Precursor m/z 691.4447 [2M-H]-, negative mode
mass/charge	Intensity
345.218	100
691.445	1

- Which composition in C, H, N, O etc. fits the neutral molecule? C20H30N2O3
- Top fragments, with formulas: 345.218 C20H29N2O3-
- MS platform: Bruker timsTOF Pro 2
- Collision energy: 20 eV
- Collision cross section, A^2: 270.8
